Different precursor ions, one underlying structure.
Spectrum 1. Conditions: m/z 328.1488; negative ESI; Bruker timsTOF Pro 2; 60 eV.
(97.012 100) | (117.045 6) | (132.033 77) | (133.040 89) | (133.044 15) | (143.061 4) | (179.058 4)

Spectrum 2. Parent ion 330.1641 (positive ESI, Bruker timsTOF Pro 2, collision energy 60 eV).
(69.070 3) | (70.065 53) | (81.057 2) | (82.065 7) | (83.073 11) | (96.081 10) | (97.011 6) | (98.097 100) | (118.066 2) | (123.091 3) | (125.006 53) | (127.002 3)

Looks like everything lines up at 329.1561 from 328.1488 as [M-H]-; 329.1568 from 330.1641 as [M+H]+ neutral.
Question: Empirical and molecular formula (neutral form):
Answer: C18H23N3OS
Question: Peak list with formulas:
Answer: from the [M+H]+ precursor, 125.006 C6H5OS+; 98.097 C6H12N+; 96.081 C6H10N+; 83.073 C5H9N+; 70.065 C4H8N+
Question: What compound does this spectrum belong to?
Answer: 5-methyl-N-{2-[(1-methylpiperidin-4-yl)amino]phenyl}thiophene-2-carboxamide
Question: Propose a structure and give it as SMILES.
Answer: Cc1ccc(C(=O)Nc2ccccc2NC2CCN(C)CC2)s1
